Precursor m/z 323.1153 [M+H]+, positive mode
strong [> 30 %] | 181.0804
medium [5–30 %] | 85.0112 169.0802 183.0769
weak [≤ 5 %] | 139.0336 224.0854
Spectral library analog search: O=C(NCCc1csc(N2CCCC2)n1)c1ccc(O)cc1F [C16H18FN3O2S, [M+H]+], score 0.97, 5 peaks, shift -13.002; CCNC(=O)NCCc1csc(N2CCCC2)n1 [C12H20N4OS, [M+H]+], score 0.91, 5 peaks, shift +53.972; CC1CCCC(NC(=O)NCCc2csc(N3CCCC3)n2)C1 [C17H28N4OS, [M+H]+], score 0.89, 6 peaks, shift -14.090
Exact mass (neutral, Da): 322.1075
Give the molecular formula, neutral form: C12H17F3N4OS
Give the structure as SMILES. O=C(NCCc1csc(N2CCCC2)n1)NCC(F)(F)F
MS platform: Bruker timsTOF Pro 2
Energy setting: 40 eV
Collision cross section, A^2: 166.8
